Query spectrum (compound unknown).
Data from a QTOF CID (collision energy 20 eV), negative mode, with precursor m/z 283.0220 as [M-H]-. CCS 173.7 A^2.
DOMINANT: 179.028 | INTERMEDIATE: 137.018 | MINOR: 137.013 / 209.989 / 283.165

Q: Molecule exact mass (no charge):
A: 284.0289
Q: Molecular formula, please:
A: C11H12N2O3S2
Q: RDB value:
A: 7
Q: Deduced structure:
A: Cc1csc2nc(CSC(C)C(=O)O)cc(=O)n12
